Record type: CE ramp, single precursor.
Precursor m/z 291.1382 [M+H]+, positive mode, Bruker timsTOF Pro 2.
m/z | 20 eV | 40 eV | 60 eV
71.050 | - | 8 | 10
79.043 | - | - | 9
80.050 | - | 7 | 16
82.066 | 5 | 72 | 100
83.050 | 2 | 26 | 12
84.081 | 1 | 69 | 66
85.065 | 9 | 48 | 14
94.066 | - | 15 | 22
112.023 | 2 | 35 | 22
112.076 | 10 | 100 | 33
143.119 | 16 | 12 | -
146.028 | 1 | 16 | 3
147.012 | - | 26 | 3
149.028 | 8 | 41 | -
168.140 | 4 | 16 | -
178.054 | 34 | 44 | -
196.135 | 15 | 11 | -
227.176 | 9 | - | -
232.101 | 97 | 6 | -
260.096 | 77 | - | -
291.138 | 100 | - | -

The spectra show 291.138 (C12H23N2O4S+) as the strongest signal at low energy, with 82.066 (C5H8N+) taking its place at high energy.
fragments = 260.096 C11H18NO4S+; 232.101 C10H18NO3S+; 178.054 C6H12NO3S+; 149.028 C5H9O3S+; 147.012 C5H7O3S+; 146.028 C5H8NO2S+; 143.119 C7H15N2O+; 112.076 C6H10NO+
formula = C12H22N2O4S
smiles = CNC(=O)C1CCN(S(=O)(=O)CC2CCCO2)CC1
